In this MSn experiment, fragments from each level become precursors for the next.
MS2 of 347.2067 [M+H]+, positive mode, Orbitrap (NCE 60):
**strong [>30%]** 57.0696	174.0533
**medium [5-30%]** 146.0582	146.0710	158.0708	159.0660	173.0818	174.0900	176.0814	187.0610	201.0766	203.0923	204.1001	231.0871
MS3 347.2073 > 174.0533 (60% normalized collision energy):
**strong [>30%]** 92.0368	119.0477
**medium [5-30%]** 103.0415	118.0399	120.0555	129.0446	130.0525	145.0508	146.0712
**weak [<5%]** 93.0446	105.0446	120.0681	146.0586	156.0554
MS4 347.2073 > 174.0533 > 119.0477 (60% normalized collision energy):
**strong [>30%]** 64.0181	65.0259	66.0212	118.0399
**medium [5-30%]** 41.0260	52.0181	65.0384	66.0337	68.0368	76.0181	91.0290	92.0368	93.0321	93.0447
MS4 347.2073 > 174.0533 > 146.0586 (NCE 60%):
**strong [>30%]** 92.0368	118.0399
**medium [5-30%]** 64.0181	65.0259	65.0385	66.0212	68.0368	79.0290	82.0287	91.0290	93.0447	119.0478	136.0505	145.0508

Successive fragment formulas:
C18H27N4O3+ -(C10H21O2)-> C8H6N4O+ -(C2HNO)-> C6H5N3+
C18H27N4O3+ -(C10H21O2)-> C8H6N4O+ -(CO)-> C7H6N4+
{"formula": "C18H26N4O3", "smiles": "CCCCC(CC)C(=O)Nc1ccc(N2CCOCC2)c2nonc12"}
